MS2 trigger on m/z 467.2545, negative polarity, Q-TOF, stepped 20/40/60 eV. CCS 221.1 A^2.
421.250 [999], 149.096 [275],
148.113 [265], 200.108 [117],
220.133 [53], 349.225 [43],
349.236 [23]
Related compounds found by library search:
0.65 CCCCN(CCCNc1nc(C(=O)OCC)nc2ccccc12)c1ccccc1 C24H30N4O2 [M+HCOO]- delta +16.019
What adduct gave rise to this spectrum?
[M+HCOO]-
State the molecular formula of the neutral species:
C26H34N2O3
Product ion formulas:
421.250 C26H33N2O3-; 220.133 C13H18NO2-; 200.108 C13H14NO-; 149.096 C10H13O-; 148.113 C10H14N-
Groups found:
amide; benzene ring; piperidine
Best-matching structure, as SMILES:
CC(Oc1cccc(C(C)(C)C)c1)C(=O)N1CCC(C(=O)NCc2ccccc2)CC1
